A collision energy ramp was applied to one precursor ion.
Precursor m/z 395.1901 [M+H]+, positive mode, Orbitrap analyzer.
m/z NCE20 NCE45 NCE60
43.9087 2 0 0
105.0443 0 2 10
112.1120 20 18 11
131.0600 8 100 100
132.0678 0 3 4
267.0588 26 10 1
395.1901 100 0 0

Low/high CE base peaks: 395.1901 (C22H27N4OS+) / 131.0600 (C8H7N2+).
Fragments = 267.0588 C15H11N2OS+, 131.0600 C8H7N2+, 112.1120 C7H14N+
Formula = C22H26N4OS
Smiles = CN1CCC(CNC(=O)c2ccccc2SCc2cn3ccccc3n2)CC1
